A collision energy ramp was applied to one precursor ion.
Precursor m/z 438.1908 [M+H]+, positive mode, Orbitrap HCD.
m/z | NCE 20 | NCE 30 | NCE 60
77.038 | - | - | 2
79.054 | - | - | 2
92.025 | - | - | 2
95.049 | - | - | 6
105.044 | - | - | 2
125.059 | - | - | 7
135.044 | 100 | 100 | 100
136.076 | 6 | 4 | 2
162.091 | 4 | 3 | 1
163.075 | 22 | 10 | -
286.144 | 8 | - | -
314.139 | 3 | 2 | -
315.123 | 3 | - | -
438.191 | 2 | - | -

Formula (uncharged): C25H27NO6. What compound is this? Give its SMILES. c1cc(OC)ccc1C(=O)N(CC(O)COc1ccc(OC)cc1)c1ccc(OC)cc1.
